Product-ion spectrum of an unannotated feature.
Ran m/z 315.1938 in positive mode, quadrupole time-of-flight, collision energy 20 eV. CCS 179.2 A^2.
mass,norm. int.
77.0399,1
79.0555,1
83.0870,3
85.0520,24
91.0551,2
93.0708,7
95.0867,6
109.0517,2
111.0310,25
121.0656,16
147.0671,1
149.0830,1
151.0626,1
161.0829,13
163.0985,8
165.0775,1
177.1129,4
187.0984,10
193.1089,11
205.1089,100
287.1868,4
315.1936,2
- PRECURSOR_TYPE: [M+H]+
- What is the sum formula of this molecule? C16H22N6O
- Which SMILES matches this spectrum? C#CCCC1(CCC(=O)Nc2ncn(C3CCCCC3)n2)N=N1
